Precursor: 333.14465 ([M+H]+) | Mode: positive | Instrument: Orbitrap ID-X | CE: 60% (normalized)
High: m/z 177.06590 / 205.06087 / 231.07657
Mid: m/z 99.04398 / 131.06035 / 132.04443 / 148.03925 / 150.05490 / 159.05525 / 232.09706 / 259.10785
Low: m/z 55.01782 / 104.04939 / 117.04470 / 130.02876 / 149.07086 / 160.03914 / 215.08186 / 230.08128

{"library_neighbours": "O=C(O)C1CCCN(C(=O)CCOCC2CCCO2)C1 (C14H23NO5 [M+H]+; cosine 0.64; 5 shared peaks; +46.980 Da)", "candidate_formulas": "C9H22ClFN6O4 (-0.4 ppm), C17H20N2O5 (+0.5 ppm), C9H24N4O7S (+2.4 ppm), C11H21N6O4P (+3.6 ppm), C15H25O6P (-4.5 ppm); 30 CHNOPSFCl formulas within 5 ppm", "formula": "C17H20N2O5", "rdbe": "9", "groups": "ester, nitrile, pyridine", "smiles": "CCOC(=O)C(CC)c1cc2n(c(=O)c1C#N)CCC21OCCO1"}
